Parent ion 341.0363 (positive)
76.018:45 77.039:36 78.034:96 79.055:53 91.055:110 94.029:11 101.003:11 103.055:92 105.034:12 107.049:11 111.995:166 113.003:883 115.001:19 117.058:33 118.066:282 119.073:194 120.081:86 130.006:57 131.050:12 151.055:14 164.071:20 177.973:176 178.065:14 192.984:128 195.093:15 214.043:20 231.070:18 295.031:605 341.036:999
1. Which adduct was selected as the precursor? [M+H]+
2. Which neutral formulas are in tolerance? C10H16Cl2F2O6 (-0.5 ppm), C10H14FN2O6PS (-1.2 ppm), C17H6F2N2O4 (-1.6 ppm), C14H13ClN2O4S (+1.7 ppm); 134 CHNOPSFCl formulas within 10 ppm
3. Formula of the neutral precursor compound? C14H13ClN2O4S
4. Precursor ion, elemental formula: C14H14ClN2O4S+
5. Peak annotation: 295.031 C13H12ClN2O2S+; 177.973 C5H5ClNO2S+; 119.073 C8H9N+; 118.066 C8H8N+; 111.995 C5H3ClN+; 103.055 C8H7+; 91.055 C7H7+; 78.034 C5H4N+
6. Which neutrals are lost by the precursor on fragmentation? CH2O2 (formic acid (or H2O + CO)) to 295.031
7. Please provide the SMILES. O=C(O)C(Cc1ccccc1)NS(=O)(=O)c1cncc(Cl)c1
8. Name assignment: (2R)-2-(5-chloropyridine-3-sulfonamido)-3-phenylpropanoic acid
9. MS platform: Bruker timsTOF Pro 2
10. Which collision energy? stepped 20/40/60 eV
11. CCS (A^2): 245.6
